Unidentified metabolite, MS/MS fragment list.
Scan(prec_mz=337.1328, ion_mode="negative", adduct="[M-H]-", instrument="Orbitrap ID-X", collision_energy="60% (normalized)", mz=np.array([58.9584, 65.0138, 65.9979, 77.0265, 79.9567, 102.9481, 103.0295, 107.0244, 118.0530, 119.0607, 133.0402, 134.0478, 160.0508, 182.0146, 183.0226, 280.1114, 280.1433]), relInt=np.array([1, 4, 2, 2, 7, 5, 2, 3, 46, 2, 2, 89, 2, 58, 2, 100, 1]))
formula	C15H22N4O3S
smiles	Cc1nnc(-c2c(C)[nH]c(C)c2S(=O)(=O)N2CCCC(C)C2)o1
